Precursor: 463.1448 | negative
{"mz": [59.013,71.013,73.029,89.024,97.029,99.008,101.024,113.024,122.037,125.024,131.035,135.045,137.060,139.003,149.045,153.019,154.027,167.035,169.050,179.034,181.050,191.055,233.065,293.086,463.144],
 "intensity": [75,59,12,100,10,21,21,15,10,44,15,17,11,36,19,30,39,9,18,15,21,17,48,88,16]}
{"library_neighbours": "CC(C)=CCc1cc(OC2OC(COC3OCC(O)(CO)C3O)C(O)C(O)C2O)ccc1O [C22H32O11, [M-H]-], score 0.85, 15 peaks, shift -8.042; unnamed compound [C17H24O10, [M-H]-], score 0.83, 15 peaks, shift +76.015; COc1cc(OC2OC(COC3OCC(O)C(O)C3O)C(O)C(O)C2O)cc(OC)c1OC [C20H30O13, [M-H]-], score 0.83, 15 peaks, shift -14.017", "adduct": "[M-H]-", "neutral_mass": "464.1530", "formula": "C19H28O13", "smiles": "COc1cc(OC2OC(COC3OCC(O)(CO)C3O)C(O)C(O)C2O)cc(OC)c1O", "instrument": "Orbitrap ID-X", "collision_energy": "NCE 20/30/60 merged"}
